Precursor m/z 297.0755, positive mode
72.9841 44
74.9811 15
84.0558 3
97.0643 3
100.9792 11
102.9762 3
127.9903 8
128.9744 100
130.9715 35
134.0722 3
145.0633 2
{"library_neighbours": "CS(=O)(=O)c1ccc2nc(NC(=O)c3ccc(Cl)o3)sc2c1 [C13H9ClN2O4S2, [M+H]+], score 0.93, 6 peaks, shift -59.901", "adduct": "[M+H]+", "neutral_mass": "296.0676", "formula": "C12H13ClN4O3", "fragments": "128.9744 C5H2ClO2+, 127.9903 C5H3ClNO+, 100.9792 C4H2ClO+, 72.9841 C3H2Cl+", "smiles": "Cc1n[nH]c(C2CN(C(=O)c3ccc(Cl)o3)CCO2)n1", "instrument": "Bruker timsTOF Pro 2", "collision_energy": "60 eV", "ccs": "163.1"}
